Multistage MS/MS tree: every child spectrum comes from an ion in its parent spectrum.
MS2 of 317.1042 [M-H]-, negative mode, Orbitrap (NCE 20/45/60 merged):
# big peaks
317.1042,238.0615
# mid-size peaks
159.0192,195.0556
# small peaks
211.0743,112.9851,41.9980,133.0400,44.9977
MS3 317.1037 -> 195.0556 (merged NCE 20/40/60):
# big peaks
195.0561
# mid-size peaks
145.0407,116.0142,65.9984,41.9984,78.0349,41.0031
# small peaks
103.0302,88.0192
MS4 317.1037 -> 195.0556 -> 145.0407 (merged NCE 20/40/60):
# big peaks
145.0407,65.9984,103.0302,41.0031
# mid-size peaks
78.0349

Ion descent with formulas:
C18H13N4O2- -(C6H6N2O)-> C12H7N2O- -(C4H2)-> C8H5N2O-
- What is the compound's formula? C18H14N4O2
- Predicted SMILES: O=C(Nc1ccccc1NC(=O)c1cccnc1)c1cccnc1
- Molecule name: N,N'-(1,2-phenylene)dinicotinamide
